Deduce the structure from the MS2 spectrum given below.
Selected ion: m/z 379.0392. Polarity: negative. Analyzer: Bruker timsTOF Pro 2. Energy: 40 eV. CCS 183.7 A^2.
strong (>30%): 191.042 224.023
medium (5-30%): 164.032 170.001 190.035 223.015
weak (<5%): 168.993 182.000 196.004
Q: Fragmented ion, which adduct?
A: [M-H]-
Q: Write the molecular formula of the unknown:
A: C17H14F2N2O2S2
Q: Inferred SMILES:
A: O=S(=O)(Cc1ccccc1)Nc1ncc(Cc2ccc(F)c(F)c2)s1
Q: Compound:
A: N-{5-[(3,4-difluorophenyl)methyl]-1,3-thiazol-2-yl}-1-phenylmethanesulfonamide
